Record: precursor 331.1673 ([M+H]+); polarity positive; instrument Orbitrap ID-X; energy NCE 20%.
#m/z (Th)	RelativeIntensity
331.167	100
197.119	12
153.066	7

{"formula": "C16H19FN6O", "groups": "amide, piperazine, pyrazole, pyrimidine, aryl fluoride", "smiles": "C1CC1c1cc(C(=O)N2CCN(c3ncnc(C)c3F)CC2)n[nH]1"}
